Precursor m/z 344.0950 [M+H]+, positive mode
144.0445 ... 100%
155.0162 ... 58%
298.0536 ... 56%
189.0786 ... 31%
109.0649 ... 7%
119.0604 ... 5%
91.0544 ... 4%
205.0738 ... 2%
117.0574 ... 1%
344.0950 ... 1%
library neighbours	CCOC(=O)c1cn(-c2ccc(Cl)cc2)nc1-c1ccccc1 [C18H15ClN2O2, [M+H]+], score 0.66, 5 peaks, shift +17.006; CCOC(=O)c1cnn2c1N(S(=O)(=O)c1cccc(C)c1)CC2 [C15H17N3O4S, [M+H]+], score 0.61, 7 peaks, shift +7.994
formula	C18H17NO4S
precursor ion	C18H18NO4S+
fragments	298.0536 C16H12NO3S+; 189.0786 C11H11NO2+; 155.0162 C7H7O2S+; 144.0445 C9H6NO+; 91.0544 C7H7+
class	Indolecarboxylic acids and derivatives
name	NOD-IN-1
smiles	CCOC(=O)c1cc2ccccc2n1S(=O)(=O)c1ccc(C)cc1
instrument	Orbitrap ID-X
collision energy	NCE 15
